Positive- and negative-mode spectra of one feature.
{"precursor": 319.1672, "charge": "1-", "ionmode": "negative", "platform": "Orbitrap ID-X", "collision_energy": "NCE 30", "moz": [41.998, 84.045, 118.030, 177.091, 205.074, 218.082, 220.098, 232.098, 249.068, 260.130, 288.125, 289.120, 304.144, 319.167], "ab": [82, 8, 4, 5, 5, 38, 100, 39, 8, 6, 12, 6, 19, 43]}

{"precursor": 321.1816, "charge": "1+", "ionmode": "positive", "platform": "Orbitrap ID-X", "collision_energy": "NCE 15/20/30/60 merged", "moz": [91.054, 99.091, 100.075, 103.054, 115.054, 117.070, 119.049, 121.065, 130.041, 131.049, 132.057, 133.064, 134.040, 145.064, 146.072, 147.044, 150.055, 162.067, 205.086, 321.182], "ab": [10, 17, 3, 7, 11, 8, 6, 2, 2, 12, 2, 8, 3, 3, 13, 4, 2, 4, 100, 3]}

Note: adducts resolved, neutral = 320.1745 from 319.1672 as [M-H]-; 320.1743 from 321.1816 as [M+H]+.
1. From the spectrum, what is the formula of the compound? C17H24N2O4
2. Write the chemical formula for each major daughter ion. from the [M-H]- precursor, 304.144 C16H20N2O4-; 232.098 C13H14NO3-; 220.098 C12H14NO3-; 218.082 C12H12NO3-; 41.998 CNO-
3. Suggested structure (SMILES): C=CCc1cc(C(=O)NCCCC(=O)NC)cc(OC)c1OC
